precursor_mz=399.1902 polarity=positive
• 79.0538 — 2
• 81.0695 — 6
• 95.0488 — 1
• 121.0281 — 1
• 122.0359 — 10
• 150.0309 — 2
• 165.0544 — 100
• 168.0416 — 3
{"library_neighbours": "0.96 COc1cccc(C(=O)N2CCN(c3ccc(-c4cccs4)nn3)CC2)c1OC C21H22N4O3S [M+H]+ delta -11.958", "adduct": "[M+H]+", "neutral_mass": "398.1842", "candidate_formulas": "C22H29ClF2O2 (+1.3 ppm), C16H31ClN2O7 (+2.4 ppm), C22H26N2O5 (-3.1 ppm); 51 CHNOPSFCl formulas within 5 ppm", "formula": "C22H26N2O5", "fragments": "165.0544 C9H9O3+; 122.0359 C7H6O2+; 81.0695 C6H9+", "groups": "amide; methoxy; carbamate; benzene ring", "smiles": "COc1cccc(C(=O)NC2CCCC(OC(=O)Nc3ccccc3)C2)c1OC", "instrument": "Orbitrap ID-X", "collision_energy": "60% (normalized)"}
